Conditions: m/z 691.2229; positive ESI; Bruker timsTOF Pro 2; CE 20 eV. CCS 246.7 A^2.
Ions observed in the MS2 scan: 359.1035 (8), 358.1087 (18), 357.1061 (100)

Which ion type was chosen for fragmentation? [2M+Na]+
What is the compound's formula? C14H20F2N2O3S
In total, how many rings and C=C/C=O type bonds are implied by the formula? 5
